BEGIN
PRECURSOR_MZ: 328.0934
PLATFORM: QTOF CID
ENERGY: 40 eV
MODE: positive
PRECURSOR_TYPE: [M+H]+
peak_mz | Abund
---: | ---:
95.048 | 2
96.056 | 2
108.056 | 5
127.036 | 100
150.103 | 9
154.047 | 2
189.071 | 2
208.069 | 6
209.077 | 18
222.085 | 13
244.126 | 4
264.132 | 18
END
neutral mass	327.0853
precursor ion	C14H16F2N3O2S+
fragments	127.036 C7H5F2+
formula	C14H15F2N3O2S
rdbe	8
groups	benzene ring, aryl fluoride
smiles	O=S(=O)(Cc1ccc(F)cc1F)c1nnc2n1CCCCC2
name	3-[(2,4-difluorophenyl)methanesulfonyl]-5H,6H,7H,8H,9H-[1,2,4]triazolo[4,3-a]azepine
